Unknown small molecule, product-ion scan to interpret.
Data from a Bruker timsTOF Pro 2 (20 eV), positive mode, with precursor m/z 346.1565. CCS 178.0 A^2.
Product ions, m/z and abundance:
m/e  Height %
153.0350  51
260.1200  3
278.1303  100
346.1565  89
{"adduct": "[M+H]+", "neutral_mass": "345.1489", "precursor_ion": "C18H21FN3O3+", "formula": "C18H20FN3O3", "rdbe": "10", "groups": "amide; methoxy; benzene ring; piperidine; aryl fluoride", "smiles": "COc1cccc(C(=O)N2CCCC(c3noc(C4CC4)n3)C2)c1F"}
